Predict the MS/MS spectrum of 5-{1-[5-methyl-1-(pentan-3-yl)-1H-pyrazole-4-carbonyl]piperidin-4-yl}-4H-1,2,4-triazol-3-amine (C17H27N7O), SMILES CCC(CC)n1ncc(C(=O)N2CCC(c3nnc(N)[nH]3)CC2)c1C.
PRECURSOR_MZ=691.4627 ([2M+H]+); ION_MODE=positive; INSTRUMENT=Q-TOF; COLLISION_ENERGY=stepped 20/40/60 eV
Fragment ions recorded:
109.0403 (11, C5H5N2O+), 168.1230 (3, C7H14N5+), 179.1189 (49, C10H15N2O+), 194.1052 (6, C8H12N5O+), 346.2357 (100, C17H28N7O+)
CCS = 269.9
